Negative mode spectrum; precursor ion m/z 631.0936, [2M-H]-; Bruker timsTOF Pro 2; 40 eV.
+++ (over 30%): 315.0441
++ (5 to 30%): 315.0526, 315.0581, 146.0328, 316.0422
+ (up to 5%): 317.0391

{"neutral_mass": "316.0518", "formula": "C15H12N2O4S", "smiles": "O=c1ccc2cc(S(=O)(=O)NCc3cccnc3)ccc2o1"}
